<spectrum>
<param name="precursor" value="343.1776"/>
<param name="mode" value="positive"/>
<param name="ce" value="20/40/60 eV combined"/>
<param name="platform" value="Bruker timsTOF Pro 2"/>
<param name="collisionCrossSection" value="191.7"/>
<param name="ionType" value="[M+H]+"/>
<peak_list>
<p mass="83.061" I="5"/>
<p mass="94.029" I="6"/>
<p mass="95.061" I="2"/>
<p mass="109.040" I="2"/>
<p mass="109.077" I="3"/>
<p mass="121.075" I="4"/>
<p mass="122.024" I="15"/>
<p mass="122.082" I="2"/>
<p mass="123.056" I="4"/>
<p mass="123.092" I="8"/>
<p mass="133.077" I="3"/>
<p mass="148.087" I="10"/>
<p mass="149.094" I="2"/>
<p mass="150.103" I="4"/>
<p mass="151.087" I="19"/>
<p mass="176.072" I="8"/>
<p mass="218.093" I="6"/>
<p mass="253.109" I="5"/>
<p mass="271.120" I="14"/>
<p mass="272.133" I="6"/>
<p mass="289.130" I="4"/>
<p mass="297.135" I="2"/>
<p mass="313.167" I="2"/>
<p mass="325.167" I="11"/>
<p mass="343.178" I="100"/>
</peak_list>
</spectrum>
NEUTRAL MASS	342.1692
FRAGMENTS	271.120 C14H15N4O2+, 151.087 C8H11N2O+, 122.024 C6H4NO2+
FORMULA	C18H22N4O3
GROUPS	amide; pyridine; imidazole
SMILES	Cn1ccnc1C1OCCC1NC(=O)c1ccnc(OC2CCC2)c1
